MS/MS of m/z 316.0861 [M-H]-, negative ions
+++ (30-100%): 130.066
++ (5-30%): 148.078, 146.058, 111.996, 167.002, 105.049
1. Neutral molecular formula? C16H16ClN3O2
2. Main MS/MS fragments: 167.002 C7H4ClN2O-, 148.078 C9H10NO-, 130.066 C9H8N-, 111.996 C5H3ClN-
3. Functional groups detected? alcohol, urea, benzene ring, pyridine, aryl chloride
4. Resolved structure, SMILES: O=C(NCc1ccc(Cl)cn1)NC1c2ccccc2CC1O
5. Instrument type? Bruker timsTOF Pro 2
6. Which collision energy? 40 eV
7. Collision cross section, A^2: 174.3
